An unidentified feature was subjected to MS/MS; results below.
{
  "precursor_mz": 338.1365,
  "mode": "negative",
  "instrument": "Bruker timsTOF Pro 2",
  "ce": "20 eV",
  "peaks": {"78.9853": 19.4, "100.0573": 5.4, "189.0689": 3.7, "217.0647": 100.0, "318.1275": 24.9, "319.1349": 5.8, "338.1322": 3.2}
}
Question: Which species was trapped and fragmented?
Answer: [M-H]-
Question: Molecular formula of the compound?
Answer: C13H23F2N3O3S
Question: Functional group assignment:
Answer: sulfonamide, urea, piperidine, pyrrolidine
Question: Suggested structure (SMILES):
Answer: CS(=O)(=O)N1CCC(CNC(=O)N2CCCC2C(F)F)CC1
Question: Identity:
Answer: (2S)-2-(difluoromethyl)-N-[(1-methanesulfonylpiperidin-4-yl)methyl]pyrrolidine-1-carboxamide
